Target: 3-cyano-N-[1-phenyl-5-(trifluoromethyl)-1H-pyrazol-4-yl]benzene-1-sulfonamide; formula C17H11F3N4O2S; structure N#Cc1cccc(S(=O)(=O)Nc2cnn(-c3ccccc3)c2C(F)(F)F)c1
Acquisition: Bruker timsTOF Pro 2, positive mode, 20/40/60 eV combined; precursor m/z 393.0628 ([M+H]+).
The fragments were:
77.039|0.07
102.034|0.10
104.050|0.07
129.045|0.05
130.045|0.03
131.061|0.05
156.056|0.08
158.072|0.08
172.037|0.18
179.042|0.05
180.050|0.05
186.047|0.23
199.049|0.04
206.053|0.65
226.059|0.59
393.064|1.00
Ion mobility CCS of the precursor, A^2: 180.8
